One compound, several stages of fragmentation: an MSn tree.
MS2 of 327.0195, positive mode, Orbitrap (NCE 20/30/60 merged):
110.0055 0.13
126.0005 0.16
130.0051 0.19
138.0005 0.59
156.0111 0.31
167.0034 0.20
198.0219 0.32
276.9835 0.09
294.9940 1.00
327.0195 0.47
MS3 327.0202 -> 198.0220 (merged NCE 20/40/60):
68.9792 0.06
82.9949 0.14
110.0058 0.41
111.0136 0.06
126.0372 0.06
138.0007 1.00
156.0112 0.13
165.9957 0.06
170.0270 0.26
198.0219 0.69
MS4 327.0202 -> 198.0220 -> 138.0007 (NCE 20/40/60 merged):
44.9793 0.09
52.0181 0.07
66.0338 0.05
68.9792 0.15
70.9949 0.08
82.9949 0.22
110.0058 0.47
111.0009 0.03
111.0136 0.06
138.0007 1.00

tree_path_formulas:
C13H12ClN2O4S+ -(C5H4ClNO)-> C8H8NO3S+ -(C2H4O2)-> C6H4NOS+
- In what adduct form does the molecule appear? [M+H]+
- Elemental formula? C13H11ClN2O4S
- Name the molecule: methyl 3-({[(5-chloro-3-pyridinyl)oxy]acetyl}amino)-2-thiophenecarboxylate
- Deduced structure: COC(=O)c1sccc1NC(=O)COc1cncc(Cl)c1
